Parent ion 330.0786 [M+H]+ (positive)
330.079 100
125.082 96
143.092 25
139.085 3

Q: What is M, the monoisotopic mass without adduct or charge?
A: 329.0713
Q: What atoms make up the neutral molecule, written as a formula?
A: C12H16ClN5O2S
Q: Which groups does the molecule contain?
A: sulfonamide; benzene ring; aryl chloride
Q: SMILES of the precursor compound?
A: Cc1cc(S(=O)(=O)NCc2nc(N(C)C)n[nH]2)ccc1Cl
Q: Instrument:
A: Orbitrap ID-X
Q: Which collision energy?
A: 20% (normalized)
